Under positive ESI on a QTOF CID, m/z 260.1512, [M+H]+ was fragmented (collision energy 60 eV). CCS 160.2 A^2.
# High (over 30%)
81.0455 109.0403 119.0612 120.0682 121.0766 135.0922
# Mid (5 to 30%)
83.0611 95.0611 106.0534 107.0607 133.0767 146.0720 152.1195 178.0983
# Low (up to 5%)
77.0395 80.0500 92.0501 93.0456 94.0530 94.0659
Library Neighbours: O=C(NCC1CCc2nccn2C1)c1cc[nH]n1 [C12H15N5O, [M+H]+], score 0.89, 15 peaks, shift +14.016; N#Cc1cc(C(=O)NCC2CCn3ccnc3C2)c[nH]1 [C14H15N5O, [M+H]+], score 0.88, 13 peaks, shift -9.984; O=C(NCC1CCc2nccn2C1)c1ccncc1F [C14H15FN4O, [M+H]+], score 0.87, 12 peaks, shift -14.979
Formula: C13H17N5O
Fragments: 135.0922 C8H11N2+; 121.0766 C7H9N2+; 119.0612 C7H7N2+; 109.0403 C5H5N2O+; 81.0455 C4H5N2+
Smiles: Cc1nc(C(=O)NCC2CCn3ccnc3C2)c[nH]1
Name: N-({5H,6H,7H,8H-imidazo[1,2-a]pyridin-7-yl}methyl)-2-methyl-1H-imidazole-4-carboxamide
